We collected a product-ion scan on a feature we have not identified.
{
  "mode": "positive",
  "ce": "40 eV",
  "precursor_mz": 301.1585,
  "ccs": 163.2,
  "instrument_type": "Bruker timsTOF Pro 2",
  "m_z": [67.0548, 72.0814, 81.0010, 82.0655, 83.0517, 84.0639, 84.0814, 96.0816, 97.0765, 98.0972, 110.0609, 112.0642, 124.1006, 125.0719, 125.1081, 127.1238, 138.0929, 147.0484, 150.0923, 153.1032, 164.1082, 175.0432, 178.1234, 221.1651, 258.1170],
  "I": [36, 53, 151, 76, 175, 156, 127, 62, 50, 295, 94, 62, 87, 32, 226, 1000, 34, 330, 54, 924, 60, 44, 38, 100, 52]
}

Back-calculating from [M+H]+, 301.1585 - 1.0073 yields a neutral mass of 300.1512 Da.
Of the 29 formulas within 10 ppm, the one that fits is C14H24N2O3S (+1.5 ppm, RDBE 4).
Assigned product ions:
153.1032 C8H13N2O+, loss of C6H12O2S
147.0484 C6H11O2S+, loss of C8H14N2O
127.1238 C7H15N2+, loss of C7H10O3S
125.1081 C7H13N2+, loss of C7H12O3S
98.0972 C6H12N+, loss of C8H13NO3S
84.0814 C5H10N+, loss of C9H15NO3S
81.0010 CH5O2S+, loss of C13H20N2O
For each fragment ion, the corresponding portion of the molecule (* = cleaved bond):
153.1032 *C(=O)N1CCN(C2CC2)CC1
147.0484 *CC1(CS(C)(=O)=O)CC1
127.1238 *N1CCN(C2CC2)CC1
125.1081 *N1CCN(C2CC2)CC1
Formula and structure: C14H24N2O3S; CS(=O)(=O)CC1(CC(=O)N2CCN(C3CC3)CC2)CC1
